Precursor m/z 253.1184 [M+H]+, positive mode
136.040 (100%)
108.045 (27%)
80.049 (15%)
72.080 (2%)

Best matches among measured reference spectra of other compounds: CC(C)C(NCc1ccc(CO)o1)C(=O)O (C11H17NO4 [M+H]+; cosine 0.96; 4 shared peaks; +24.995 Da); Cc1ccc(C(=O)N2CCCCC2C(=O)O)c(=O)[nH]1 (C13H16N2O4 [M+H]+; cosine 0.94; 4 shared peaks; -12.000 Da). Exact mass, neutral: 252.1110. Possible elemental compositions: C12H16N2O4 (+0.5 ppm), C9H17FN2O5 (-4.1 ppm), C13H17FN2S (+5.9 ppm), C10H21O5P (-6.1 ppm); 14 CHNOPSFCl formulas within 10 ppm. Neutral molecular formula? C12H16N2O4. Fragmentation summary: 136.040 C7H6NO2+; 108.045 C6H6NO+; 80.049 C5H6N+. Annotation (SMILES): CCCN(CC(=O)O)C(=O)c1ccc(C)[nH]c1=O. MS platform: Bruker timsTOF Pro 2. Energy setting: 40 eV. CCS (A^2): 154.0.
